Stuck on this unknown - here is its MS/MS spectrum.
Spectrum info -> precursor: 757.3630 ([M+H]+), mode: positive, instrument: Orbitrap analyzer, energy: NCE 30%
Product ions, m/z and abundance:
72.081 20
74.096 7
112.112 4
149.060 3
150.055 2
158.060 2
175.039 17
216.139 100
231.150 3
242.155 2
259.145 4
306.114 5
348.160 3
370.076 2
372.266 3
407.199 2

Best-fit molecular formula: C42H52N4O7S. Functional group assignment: amide, methoxy, tertiary amine, sulfonamide, benzene ring, piperidine. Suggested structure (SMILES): O=C(C(Cc1ccc(CN2C(C)CCCC2C)cc1)NC(=O)CC(NS(=O)(=O)c1ccc2cc(OC)ccc2c1)c1ccc2c(c1)OCO2)N(C)C(C)C.
